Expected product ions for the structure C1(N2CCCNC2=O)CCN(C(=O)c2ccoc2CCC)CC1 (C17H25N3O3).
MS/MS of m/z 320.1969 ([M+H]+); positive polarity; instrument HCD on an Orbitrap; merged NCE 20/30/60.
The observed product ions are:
strong (>30%): 137.060 [C8H9O2+]
medium (5-30%): 166.134 [C9H16N3+] 320.197 [C17H26N3O3+] 81.070 [C6H9+] 91.054 [C7H7+] 109.028 [C6H5O2+] 210.124 [C10H16N3O2+] 79.054 [C6H7+] 194.073 109.065 [C7H9O+] 220.134 [C13H18NO2+]
weak (<5%): 81.033 [C5H5O+] 119.049 [C8H7O+] 95.049 [C6H7O+] 205.064 55.018 [C3H3O+]
